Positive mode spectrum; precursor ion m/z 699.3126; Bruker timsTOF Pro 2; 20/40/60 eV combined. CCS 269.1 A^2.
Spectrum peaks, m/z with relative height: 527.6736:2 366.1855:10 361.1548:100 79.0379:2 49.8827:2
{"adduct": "[2M+Na]+", "formula": "C20H22N2O3", "groups": "amide; phenol; benzene ring; piperidine", "smiles": "CC(=O)Nc1cccc(C(=O)N2CCC(c3ccc(O)cc3)CC2)c1"}
